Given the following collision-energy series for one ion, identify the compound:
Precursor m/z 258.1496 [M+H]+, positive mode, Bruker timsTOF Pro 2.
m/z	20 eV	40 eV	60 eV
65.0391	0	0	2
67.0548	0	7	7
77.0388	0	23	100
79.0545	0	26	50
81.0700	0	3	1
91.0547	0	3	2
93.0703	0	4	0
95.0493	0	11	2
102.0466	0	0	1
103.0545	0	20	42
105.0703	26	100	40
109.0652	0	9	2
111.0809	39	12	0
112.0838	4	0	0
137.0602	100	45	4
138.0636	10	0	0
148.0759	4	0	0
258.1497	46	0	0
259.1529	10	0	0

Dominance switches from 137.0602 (C8H9O2+) to 77.0388 (C6H5+) across the collision energy range.
- Assigned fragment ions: 137.0602 C8H9O2+; 111.0809 C7H11O+; 105.0703 C8H9+; 103.0545 C8H7+; 95.0493 C6H7O+; 79.0545 C6H7+; 77.0388 C6H5+
- What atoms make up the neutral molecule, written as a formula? C16H19NO2
- Molecule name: 2,4,5-trimethyl-N-(2-phenylethyl)furan-3-carboxamide
- Proposed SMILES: Cc1oc(C)c(C(=O)NCCc2ccccc2)c1C
